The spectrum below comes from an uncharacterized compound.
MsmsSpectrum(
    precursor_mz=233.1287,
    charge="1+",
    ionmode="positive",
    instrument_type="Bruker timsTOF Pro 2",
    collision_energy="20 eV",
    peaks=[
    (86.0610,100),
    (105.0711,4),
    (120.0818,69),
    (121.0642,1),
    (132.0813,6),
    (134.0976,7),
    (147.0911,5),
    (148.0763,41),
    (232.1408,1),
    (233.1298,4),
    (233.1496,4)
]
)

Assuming [M+H-NH3]+, what neutral mass results? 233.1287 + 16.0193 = 249.1480 Da.
Got 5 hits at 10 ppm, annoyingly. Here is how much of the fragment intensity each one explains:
C13H19N3O2 +1.0 ppm, 100%
C10H20FN3O3 -3.6 ppm, 44%
C8H20ClN7 +4.4 ppm, 17%
C11H24NO3P -5.6 ppm, 0%
C13H19N3O2 explains the most fragment signal, so it is taken as the formula (+1.0 ppm, 6 rings plus double bonds).
Interpretation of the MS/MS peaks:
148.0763 C9H10NO+, loss of C4H7NO
147.0911 C9H11N2+, loss of C4H6O2
134.0976 C9H12N+, loss of C4H5NO2
132.0813 C9H10N+, loss of C4H7NO2
120.0818 C8H10N+, loss of C5H7NO2
105.0711 C8H9+, loss of C5H8N2O2
86.0610 C4H8NO+, loss of C9H9NO
Structure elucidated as NC(CNC(=O)C1COCCN1)c1ccccc1; its formula is C13H19N3O2.
